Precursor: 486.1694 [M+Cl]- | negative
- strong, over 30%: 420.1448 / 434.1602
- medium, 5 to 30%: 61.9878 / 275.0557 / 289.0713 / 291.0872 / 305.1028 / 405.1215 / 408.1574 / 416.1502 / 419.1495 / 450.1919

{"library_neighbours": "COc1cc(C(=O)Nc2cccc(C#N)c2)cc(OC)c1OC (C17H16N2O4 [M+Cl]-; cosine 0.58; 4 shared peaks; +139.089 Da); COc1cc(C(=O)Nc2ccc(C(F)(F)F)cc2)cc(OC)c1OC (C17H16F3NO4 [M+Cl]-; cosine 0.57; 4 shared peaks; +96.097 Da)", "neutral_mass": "451.2008", "formula": "C27H25N5O2", "fragments": "434.1602 C26H20N5O2-; 420.1448 C25H18N5O2-; 419.1495 C26H19N4O2-", "smiles": "COc1ccc2c(Nc3cc(NC(=O)c4cccc(C(C)(C)C#N)c4)ccc3C)ncnc2c1", "instrument": "Orbitrap ID-X", "collision_energy": "60% (normalized)"}
